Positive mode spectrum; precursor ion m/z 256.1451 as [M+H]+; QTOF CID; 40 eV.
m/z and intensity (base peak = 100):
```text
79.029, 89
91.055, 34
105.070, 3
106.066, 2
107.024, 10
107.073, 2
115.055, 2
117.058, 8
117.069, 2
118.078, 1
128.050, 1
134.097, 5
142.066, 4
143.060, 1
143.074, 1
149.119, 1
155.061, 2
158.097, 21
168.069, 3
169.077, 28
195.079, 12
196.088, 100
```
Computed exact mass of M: 255.1372
Annotated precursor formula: C15H18N3O+
Which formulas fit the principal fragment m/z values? 196.088 C12H10N3+; 158.097 C11H12N+; 107.024 C5H3N2O+; 91.055 C7H7+; 79.029 C4H3N2+
How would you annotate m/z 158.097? C11H12N+
What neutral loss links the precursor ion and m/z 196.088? C3H8O
Are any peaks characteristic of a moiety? 91.055 = benzyl/tropylium
Which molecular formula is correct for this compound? C15H17N3O
Rings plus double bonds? 9
Key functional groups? amide, benzene ring
Candidate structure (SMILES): c1(C)cccc(C(C)C)c1NC(=O)c1cnccn1
